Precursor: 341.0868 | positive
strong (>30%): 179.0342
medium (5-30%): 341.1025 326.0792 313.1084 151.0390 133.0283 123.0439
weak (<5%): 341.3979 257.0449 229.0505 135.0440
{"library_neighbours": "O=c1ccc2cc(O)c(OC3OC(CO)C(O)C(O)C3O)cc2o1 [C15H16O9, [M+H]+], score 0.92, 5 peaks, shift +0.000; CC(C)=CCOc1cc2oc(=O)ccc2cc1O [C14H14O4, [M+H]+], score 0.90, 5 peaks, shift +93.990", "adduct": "[M+H]+", "neutral_mass": "340.0794", "formula": "C15H16O9", "neutral_losses": "C6H10O5 (an anhydrohexose) to 179.0342", "np_class": "Shikimates and Phenylpropanoids / Coumarins", "smiles": "c1cc2cc(OC3OC(CO)C(O)C(O)C3O)c(O)cc2oc1=O", "name": "Esculin", "reported_from": "Fraxinus ornus, Fraxinus longicuspis, Taraxacum officinale, among others", "instrument": "Orbitrap ID-X", "collision_energy": "stepped or merged NCE 20/30/60"}
